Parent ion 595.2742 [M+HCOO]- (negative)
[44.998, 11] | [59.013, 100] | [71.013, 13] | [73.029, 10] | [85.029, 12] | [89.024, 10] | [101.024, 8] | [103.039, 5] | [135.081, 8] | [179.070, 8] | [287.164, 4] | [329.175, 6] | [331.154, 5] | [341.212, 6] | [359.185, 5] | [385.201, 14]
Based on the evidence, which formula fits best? C29H42O10
Best-matching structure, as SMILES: CC1OC(OC2CCC3(C=O)C4CCC5(C)C(C6=CC(=O)OC6)CCC5(O)C4CCC3(O)C2)C(O)C(O)C1O
Proposed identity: Convallatoxin
In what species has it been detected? Convallaria majalis, Antiaris toxicaria, Streblus asper, Convallaria keiskei
Which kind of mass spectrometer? Orbitrap ID-X
CE: NCE 60%
